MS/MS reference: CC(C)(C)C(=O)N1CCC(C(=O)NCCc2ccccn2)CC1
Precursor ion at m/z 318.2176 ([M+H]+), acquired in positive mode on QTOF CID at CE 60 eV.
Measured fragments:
peak_mz	Relative intensity	ion
77.039	2.8	C6H5+
78.034	9.4	C5H4N+
84.081	8.8	C5H10N+
94.066	15.5	C6H8N+
106.066	100.0	C7H8N+
112.076	10.3	C6H10NO+
123.092	3.7	C7H11N2+
